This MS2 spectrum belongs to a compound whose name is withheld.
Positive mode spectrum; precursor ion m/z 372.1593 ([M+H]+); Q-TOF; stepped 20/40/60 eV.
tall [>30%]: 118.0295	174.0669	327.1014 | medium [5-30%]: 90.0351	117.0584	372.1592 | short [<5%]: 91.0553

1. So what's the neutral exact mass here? 371.1513
2. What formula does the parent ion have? C19H23ClN5O+
3. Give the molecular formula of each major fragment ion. 327.1014 C17H16ClN4O+; 174.0669 C9H8N3O+; 117.0584 C8H7N+; 91.0553 C7H7+
4. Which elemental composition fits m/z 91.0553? C7H7+
5. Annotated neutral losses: C2H7N (dimethylamine or ethylamine) to 327.1014
6. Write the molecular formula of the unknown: C19H22ClN5O
7. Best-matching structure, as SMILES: c1ccc(C(CNC(=O)c2ccc3c(c2)nnn3CC)N(C)C)c(Cl)c1
